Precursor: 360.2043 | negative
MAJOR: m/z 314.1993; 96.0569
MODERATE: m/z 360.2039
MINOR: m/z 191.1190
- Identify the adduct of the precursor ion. [M+HCOO]-
- What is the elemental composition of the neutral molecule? C17H25N5O
- Substructures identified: urea; benzene ring
- Structural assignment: CCc1nncn1CCNC(=O)NC(C)(C)c1cccc(C)c1
- Identify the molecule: 3-[2-(3-ethyl-4H-1,2,4-triazol-4-yl)ethyl]-1-[2-(3-methylphenyl)propan-2-yl]urea
- MS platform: Bruker timsTOF Pro 2
- Collision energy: 20 eV
- Collision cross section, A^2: 191.2
